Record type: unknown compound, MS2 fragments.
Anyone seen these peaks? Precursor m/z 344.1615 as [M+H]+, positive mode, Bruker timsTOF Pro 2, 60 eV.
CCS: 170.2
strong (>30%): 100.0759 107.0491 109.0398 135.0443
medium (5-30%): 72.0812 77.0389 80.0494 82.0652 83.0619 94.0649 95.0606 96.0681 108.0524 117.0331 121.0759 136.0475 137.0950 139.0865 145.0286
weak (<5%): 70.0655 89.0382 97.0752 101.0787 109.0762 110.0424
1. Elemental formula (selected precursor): C18H22N3O4+
2. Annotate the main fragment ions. 145.0286 C9H5O2+, 139.0865 C7H11N2O+, 135.0443 C8H7O2+, 109.0398 C5H5N2O+, 107.0491 C7H7O+, 100.0759 C5H10NO+, 82.0652 C5H8N+, 77.0389 C6H5+
3. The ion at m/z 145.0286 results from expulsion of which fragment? C9H17N3O2
4. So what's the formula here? C18H21N3O4
5. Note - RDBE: 10
6. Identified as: 4-{2-[2-methyl-2-(1-methyl-1H-pyrazol-4-yl)morpholin-4-yl]-2-oxoethyl}benzoic acid
7. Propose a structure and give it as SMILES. Cn1cc(C2(C)CN(C(=O)Cc3ccc(C(=O)O)cc3)CCO2)cn1
